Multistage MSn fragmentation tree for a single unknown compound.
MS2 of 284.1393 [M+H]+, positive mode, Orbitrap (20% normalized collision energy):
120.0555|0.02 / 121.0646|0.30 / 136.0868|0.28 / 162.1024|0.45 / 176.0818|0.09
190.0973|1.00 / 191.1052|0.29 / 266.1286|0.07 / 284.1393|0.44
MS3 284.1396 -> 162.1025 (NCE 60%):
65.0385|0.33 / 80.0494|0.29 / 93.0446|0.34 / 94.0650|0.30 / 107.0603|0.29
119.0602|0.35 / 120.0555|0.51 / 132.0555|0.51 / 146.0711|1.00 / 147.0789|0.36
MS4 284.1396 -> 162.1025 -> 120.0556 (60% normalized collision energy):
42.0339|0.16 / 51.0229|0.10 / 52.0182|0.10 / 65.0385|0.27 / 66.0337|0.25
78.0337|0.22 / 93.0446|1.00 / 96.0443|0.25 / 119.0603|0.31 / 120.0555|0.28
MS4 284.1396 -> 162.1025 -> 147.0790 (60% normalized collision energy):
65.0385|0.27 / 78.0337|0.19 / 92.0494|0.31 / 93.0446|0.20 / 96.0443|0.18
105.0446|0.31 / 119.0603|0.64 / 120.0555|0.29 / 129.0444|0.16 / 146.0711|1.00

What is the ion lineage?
C16H18N3O2+ -(C7H6O2)-> C9H12N3+ -(C3H6)-> C6H6N3+
C16H18N3O2+ -(C7H6O2)-> C9H12N3+ -(CH3)-> C8H9N3+
formula: C16H17N3O2
smiles: c1cnc(C2CC2)c(NC(=O)C(C)Oc2ccccc2)n1
